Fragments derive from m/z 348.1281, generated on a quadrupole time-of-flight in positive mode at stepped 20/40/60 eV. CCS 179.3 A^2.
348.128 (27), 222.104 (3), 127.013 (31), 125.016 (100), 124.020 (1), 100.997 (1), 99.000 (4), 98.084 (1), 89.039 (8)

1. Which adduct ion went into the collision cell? [M+H]+
2. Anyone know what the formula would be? C18H19ClFN3O
3. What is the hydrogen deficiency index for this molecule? 10
4. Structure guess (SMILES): c1(F)cnccc1C(=O)N1CCCN(Cc2ccc(Cl)cc2)CC1
